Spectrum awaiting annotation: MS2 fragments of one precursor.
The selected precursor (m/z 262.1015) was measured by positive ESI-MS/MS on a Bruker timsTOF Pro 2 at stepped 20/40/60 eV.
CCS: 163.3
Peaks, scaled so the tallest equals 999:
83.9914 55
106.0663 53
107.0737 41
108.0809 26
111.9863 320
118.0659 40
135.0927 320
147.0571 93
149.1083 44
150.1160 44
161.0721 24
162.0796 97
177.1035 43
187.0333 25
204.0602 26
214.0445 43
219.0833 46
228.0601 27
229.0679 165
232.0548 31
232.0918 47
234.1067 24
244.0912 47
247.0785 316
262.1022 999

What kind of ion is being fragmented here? [M+H]+. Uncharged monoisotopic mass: 261.0936. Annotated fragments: 247.0785 C12H13N3OS+, 229.0679 C12H11N3S+, 162.0796 C9H10N2O+, 135.0927 C8H11N2+, 111.9863 C4H2NOS+. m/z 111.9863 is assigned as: C4H2NOS+. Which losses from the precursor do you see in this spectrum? CH3 (a methyl radical) to 247.0785. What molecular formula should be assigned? C13H15N3OS. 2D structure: c1(NC(=O)c2cscn2)cccc(N(C)C)c1C. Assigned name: N-[3-(dimethylamino)-2-methylphenyl]-1,3-thiazole-4-carboxamide.
